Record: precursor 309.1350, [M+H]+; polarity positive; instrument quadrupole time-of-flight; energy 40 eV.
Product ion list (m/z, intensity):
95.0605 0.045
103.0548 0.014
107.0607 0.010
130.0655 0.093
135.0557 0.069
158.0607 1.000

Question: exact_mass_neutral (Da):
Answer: 308.1273
Question: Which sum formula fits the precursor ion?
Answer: C17H17N4O2+
Question: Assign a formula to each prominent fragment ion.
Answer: 158.0607 C10H8NO+, 135.0557 C7H7N2O+, 130.0655 C9H8N+
Question: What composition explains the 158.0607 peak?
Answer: C10H8NO+
Question: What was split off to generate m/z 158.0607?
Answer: C7H9N3O
Question: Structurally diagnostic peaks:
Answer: 130.0655 = indolylmethyl (quinolinium)
Question: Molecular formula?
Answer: C17H16N4O2
Question: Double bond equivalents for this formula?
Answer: 12
Question: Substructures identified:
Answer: amide, benzene ring, pyridine, indole
Question: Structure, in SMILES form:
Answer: Cc1[nH]c2ccccc2c1C(=O)NCC(=O)Nc1ccccn1
Question: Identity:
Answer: 2-[(2-methyl-1H-indol-3-yl)formamido]-N-(pyridin-2-yl)acetamide
